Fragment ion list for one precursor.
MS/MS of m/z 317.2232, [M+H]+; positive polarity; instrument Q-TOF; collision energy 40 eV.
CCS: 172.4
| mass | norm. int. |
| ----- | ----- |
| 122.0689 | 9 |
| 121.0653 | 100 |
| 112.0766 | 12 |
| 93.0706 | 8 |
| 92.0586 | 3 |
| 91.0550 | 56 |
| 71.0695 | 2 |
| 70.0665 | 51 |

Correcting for [M+H]+, the parent compound comes out at 317.2232 - 1.0073 = 316.2159 Da.
12 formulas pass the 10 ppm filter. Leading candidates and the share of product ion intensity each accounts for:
C12H28N8S +0.5 ppm, 89%
C19H28N2O2 +2.7 ppm, 95%
C12H25FN8O +7.6 ppm, 95%
Coverage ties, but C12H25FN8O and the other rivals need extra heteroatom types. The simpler C19H28N2O2 is right (+2.7 ppm; RDBE 7).
Peak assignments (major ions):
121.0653 C8H9O+, loss of C11H20N2O
112.0766 C6H10NO+, loss of C13H19NO
93.0706 C7H9+, loss of C12H20N2O2
91.0550 C7H7+, loss of C12H22N2O2
70.0665 C4H8N+, loss of C15H21NO2
Substructure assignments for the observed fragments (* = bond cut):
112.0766 *C1CCCNC(=O)C1
Candidate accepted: COc1ccccc1C1(CNC2CCCNC(=O)C2)CCCC1, C19H28N2O2.
